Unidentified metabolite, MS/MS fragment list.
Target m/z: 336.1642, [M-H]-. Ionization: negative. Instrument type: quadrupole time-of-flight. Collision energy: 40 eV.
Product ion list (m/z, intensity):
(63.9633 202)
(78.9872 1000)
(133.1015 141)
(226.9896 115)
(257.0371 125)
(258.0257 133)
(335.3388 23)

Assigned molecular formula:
C18H27NO3S
Tentative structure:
CCCC(C(=O)NC1CCCC(S(C)(=O)=O)C1)c1ccccc1
